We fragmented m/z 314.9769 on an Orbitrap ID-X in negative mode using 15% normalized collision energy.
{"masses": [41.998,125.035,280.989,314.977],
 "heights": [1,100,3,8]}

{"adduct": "[M-H]-", "neutral_mass": "315.9840", "candidate_formulas": "C9H4F4O8 (-0.2 ppm), C12H10Cl2N2O2S (+0.5 ppm), C15H3ClF2N2O2 (-3.0 ppm), C10H15Cl2O3PS (-4.7 ppm); 45 CHNOPSFCl formulas within 5 ppm", "formula": "C12H10Cl2N2O2S", "smiles": "O=c1cc(CSCc2ccc(Cl)c(Cl)c2)[nH]c(=O)[nH]1"}
